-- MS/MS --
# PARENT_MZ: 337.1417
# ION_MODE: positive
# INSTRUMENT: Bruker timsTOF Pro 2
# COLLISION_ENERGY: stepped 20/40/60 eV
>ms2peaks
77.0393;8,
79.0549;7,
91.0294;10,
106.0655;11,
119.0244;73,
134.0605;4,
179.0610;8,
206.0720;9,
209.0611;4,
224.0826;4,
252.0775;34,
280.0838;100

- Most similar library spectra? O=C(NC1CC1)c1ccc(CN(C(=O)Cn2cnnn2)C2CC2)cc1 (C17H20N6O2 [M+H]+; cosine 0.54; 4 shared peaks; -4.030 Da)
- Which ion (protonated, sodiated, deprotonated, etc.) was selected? [M+H]+
- Identify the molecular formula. C17H16N6O2
- Assign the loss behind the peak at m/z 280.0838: C3H7N
- What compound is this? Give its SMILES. Cc1ccc(C(=O)NC2CC2)cc1NC(=O)c1cnc2[nH]nnc2c1
